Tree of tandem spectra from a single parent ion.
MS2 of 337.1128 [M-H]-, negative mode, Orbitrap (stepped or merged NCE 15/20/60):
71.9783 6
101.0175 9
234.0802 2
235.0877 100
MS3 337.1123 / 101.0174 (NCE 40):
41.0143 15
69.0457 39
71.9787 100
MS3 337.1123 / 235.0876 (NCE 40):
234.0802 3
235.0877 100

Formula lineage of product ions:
C18H17N4OS-, minus C15H12N2O gives C3H5N2S-
C18H17N4OS-, minus C3H6N2S gives C15H11N2O-
1. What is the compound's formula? C18H18N4OS
2. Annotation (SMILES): CCNC(=S)Nn1c(-c2ccc(C)cc2)nc2ccccc2c1=O
